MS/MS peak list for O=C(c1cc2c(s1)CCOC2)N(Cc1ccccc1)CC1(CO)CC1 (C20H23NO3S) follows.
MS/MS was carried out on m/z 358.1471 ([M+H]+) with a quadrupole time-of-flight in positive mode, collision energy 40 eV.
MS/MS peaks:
strong (>30%): 91.0555 [C7H7+] 167.0167 [C8H7O2S+]
medium (5-30%): 137.0062 [C7H5OS+]
weak (<5%): 109.0110 [C6H5S+] 146.0977 [C10H12N+] 174.1275 [C12H16N+] 185.0270
Ion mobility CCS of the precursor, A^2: 191.9
